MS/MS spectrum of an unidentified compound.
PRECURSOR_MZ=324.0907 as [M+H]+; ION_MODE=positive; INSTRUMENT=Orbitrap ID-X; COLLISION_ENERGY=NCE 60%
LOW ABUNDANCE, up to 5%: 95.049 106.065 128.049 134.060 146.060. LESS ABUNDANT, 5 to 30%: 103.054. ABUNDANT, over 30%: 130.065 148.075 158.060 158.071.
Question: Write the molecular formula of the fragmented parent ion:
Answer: C16H14N5OS+
Question: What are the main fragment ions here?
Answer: 158.060 C10H8NO+, 146.060 C9H8NO+, 130.065 C9H8N+, 128.049 C9H6N+
Question: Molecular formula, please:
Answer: C16H13N5OS
Question: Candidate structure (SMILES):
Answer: Cn1ccc2c(C(=O)Nc3cn[nH]c3-c3nccs3)cccc21
